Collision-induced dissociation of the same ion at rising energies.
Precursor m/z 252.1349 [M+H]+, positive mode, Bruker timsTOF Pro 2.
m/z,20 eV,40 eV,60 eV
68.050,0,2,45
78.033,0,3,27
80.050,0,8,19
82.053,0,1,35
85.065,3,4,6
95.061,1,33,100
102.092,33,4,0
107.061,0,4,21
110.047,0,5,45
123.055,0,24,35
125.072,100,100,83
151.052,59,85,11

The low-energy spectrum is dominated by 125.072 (C6H9N2O+), the high-energy spectrum by 95.061 (C5H7N2+).
Fragments: 151.052 C7H7N2O2+; 125.072 C6H9N2O+; 123.055 C6H7N2O+; 110.047 C5H6N2O+; 107.061 C6H7N2+; 102.092 C5H12NO+; 95.061 C5H7N2+; 82.053 C4H6N2+
Formula: C12H17N3O3
Smiles: n1(C)cccc(NC(=O)NCC2CCCO2)c1=O
Name: 1-(1-methyl-2-oxo-1,2-dihydropyridin-3-yl)-3-[(oxolan-2-yl)methyl]urea
